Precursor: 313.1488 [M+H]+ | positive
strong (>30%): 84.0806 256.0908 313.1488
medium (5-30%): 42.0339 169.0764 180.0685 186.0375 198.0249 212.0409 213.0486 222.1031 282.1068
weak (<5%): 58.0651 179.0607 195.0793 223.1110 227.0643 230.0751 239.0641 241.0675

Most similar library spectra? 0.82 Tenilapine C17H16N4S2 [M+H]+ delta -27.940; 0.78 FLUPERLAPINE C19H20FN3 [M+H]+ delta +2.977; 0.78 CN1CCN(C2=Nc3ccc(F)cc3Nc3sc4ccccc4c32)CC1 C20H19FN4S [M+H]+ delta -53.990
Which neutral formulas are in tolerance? C14H27ClFO2P (-1.9 ppm), C17H20N4S (+2.1 ppm), C15H27Cl2FO (-2.5 ppm); 16 CHNOPSFCl formulas within 5 ppm
What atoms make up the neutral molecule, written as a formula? C17H20N4S
Formula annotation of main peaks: 282.1068 C16H16N3S+; 256.0908 C14H14N3S+; 213.0486 C12H9N2S+; 212.0409 C12H8N2S+; 198.0249 C11H6N2S+; 169.0764 C11H9N2+; 84.0806 C5H10N+; 42.0339 C2H4N+
Which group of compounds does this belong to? Organoheterocyclic compounds > Benzodiazepines
Key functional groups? tertiary amine, aniline nitrogen, benzene ring, piperazine, thiophene
Candidate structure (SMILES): c1ccc2c(c1)N=C(N1CCN(C)CC1)c1cc(C)sc1N2
What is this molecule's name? olanzapine
Which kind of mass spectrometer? Orbitrap ID-X
Collision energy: stepped or merged NCE 20/45/60
